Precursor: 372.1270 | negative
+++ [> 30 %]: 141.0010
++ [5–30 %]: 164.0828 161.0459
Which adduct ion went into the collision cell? [M-H]-. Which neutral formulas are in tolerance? C20H23NO4S (-1.3 ppm), C14H22F3NO7 (-1.5 ppm), C20H21ClFN3O (-3.9 ppm), C12H23Cl2F2N7 (-4.6 ppm); 91 CHNOPSFCl formulas within 10 ppm. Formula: C20H23NO4S. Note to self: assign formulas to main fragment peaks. 141.0010 C6H5O2S-. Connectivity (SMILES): O=C(CCC1CCOC1)Nc1ccccc1CS(=O)(=O)c1ccccc1. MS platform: Bruker timsTOF Pro 2. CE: 20 eV. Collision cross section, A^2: 193.2.
